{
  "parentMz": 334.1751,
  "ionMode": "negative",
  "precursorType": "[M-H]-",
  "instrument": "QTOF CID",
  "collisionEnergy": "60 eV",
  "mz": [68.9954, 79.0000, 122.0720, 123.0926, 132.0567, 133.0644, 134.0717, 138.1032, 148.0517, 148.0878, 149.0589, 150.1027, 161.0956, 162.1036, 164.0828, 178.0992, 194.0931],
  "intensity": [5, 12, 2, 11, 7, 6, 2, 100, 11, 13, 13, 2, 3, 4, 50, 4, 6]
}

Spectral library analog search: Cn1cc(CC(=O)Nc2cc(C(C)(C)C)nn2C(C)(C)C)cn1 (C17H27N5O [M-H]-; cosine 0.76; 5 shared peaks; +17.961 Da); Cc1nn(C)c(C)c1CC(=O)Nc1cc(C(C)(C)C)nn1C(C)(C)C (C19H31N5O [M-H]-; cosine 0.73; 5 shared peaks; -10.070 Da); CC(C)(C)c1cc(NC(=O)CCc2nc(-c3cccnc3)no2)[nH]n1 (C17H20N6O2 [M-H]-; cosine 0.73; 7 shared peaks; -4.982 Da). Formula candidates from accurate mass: C15H24F3N3O2 (+0.9 ppm), C10H22FN9O3 (-1.8 ppm), C8H21F4N9O (+5.5 ppm), C12H25N5O6 (+5.6 ppm), C13H23F6N3 (+8.2 ppm); 28 CHNOPSFCl formulas within 10 ppm. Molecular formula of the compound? C15H24F3N3O2. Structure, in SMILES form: n1c(C(C)(C)C)cc(NC(=O)COCC(F)(F)F)n1C(C)(C)C. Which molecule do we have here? N-(1,3-di-tert-butyl-1H-pyrazol-5-yl)-2-(2,2,2-trifluoroethoxy)acetamide.
